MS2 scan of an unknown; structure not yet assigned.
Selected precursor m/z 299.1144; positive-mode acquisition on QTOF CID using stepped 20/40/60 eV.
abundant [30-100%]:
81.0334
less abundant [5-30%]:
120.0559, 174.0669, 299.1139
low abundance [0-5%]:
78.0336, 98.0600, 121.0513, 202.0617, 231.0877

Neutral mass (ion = [M+H]+): 299.1144 - 1.0073 = 298.1071 Da.
Searched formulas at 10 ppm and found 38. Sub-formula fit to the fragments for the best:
C15H14N4O3 +1.8 ppm, 100%
C13H19N2O4P -3.8 ppm, 100%
C14H19ClN2O3 -4.3 ppm, 100%
Parsimony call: C15H14N4O3 (+1.8 ppm, RDBE 11) beats C13H19N2O4P, which covers the fragments equally but needs more heteroatom kinds.
Main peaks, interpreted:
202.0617 C10H8N3O2+, loss of C5H7NO
174.0669 C9H8N3O+, loss of C6H7NO2
120.0559 C6H6N3+, loss of C9H9NO3
81.0334 C5H5O+, loss of C10H10N4O2
78.0336 C5H4N+, loss of C10H11N3O3
Cleavage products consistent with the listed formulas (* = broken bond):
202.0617 *C(=O)CCc1nc(-c2ccccn2)no1
174.0669 *CCc1nc(-c2ccccn2)no1
81.0334 *Cc1ccco1
78.0336 *c1ccccn1
Top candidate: N-[(furan-2-yl)methyl]-3-[3-(pyridin-2-yl)-1,2,4-oxadiazol-5-yl]propanamide, C15H14N4O3, SMILES c1cccc(-c2noc(CCC(=O)NCc3ccco3)n2)n1
